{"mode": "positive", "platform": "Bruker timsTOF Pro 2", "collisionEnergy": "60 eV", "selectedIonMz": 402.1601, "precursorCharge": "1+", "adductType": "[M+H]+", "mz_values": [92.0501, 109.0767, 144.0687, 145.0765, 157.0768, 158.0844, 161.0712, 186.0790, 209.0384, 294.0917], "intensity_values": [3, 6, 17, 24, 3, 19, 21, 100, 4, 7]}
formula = C19H23N5O3S
smiles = Cc1ccnc(NC(=O)CCc2nc3cc(S(=O)(=O)N(C)C)ccc3n2C)c1
name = 3-[5-(dimethylsulfamoyl)-1-methyl-1H-1,3-benzodiazol-2-yl]-N-(4-methylpyridin-2-yl)propanamide
